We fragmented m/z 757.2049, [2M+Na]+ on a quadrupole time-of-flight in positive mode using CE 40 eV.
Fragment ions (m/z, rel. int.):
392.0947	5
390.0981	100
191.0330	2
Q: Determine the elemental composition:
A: C18H22FNO2S2
Q: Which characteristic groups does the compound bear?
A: sulfone; tertiary amine; benzene ring; thiophene; aryl fluoride
Q: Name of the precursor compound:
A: 3-({[5-(4-fluorophenyl)thiophen-2-yl]methyl}(propyl)amino)-1lambda6-thiolane-1,1-dione
Q: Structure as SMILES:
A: CCCN(Cc1ccc(-c2ccc(F)cc2)s1)C1CCS(=O)(=O)C1
